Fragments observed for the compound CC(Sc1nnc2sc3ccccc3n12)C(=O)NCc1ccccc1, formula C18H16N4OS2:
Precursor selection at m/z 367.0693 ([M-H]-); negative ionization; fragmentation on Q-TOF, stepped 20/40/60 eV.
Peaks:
MZ=148.0100|INT=0.13
MZ=174.0130|INT=1.00 C8H4N3S-
MZ=188.0168|INT=0.08
MZ=192.0495|INT=0.10 C10H10NOS-
MZ=205.9852|INT=0.44 C8H4N3S2-
MZ=276.0148|INT=0.47 C11H8N4OS2-
MZ=367.0694|INT=0.60 C18H15N4OS2-
CCS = 190.9
